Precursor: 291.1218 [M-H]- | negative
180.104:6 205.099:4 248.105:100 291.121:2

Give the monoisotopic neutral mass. 292.1284. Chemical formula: C12H16N6O3. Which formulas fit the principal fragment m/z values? 205.099 C11H13N2O2-; 180.104 C10H14NO2-. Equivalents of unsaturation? 8. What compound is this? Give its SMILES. CCCc1c(C(=O)Nc2nnn[nH]2)[nH]c(C)c1C(=O)OC. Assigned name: methyl 2-methyl-4-propyl-5-[(1H-1,2,3,4-tetrazol-5-yl)carbamoyl]-1H-pyrrole-3-carboxylate. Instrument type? Bruker timsTOF Pro 2. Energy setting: 20 eV. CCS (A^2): 250.6.
